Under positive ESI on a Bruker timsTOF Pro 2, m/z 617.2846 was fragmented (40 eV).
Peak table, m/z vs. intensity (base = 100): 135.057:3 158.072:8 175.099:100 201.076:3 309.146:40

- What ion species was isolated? [2M+H]+
- Monoisotopic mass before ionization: 308.1386
- What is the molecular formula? C16H16N6O
- What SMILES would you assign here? O=C(NCc1cccnc1)NCc1nc(-c2ccccc2)n[nH]1
